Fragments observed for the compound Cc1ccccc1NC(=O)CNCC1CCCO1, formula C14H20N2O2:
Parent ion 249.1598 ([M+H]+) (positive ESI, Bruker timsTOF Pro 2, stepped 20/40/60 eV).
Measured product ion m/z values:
```text
249.1609;13
114.0918;100
108.0812;3
96.0815;5
85.0652;5
83.0492;4
80.0497;2
70.0653;36
68.0494;2
```
CCS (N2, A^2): 161.2
